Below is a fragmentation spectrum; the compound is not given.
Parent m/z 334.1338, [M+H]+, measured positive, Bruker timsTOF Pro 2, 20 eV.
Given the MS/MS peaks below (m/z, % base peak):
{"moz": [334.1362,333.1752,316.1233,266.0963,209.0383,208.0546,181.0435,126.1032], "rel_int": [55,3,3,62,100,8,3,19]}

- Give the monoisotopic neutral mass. 333.1259
- Annotate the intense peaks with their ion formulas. 316.1233 C15H18N5OS+; 266.0963 C12H16N3O2S+; 209.0383 C9H9N2O2S+; 208.0546 C9H10N3OS+; 126.1032 C6H12N3+
- Which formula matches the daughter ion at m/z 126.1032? C6H12N3+
- Neutral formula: C15H19N5O2S
- Unsaturation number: 9
- Which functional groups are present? amide; lactam; pyrazole; thiazole
- What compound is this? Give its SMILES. CC(Cn1cccn1)NC(=O)Cc1csc(N2CCCC2=O)n1
